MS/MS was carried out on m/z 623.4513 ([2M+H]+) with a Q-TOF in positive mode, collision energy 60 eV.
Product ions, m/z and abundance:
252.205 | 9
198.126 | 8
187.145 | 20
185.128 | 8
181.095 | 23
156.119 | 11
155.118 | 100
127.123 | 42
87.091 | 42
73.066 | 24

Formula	C16H29N3O3
Fragments	252.205 C14H26N3O+; 187.145 C9H19N2O2+; 185.128 C9H17N2O2+; 181.095 C9H13N2O2+; 155.118 C8H15N2O+; 127.123 C7H15N2+; 87.091 C4H11N2+; 73.066 C4H9O+
Smiles	COC(C)(C)C(=O)N1CCN(C(=O)NC2CCCCC2)CC1
